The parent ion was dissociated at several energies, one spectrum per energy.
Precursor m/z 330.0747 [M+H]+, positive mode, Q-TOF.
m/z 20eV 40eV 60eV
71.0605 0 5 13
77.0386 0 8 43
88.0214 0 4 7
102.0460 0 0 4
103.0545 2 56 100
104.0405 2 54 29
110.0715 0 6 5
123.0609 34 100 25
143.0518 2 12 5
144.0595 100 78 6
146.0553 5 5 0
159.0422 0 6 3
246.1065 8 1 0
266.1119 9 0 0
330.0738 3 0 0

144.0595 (C5H10N3S+) dominates at low energy and 103.0545 (C8H7+) at high energy.
fragments	144.0595 C5H10N3S+, 143.0518 C7H11OS+, 123.0609 C8H8F+, 103.0545 C8H7+, 77.0386 C6H5+
formula	C13H16FN3O2S2
smiles	CC(c1ccccc1F)S(=O)(=O)Cc1nsc(N(C)C)n1
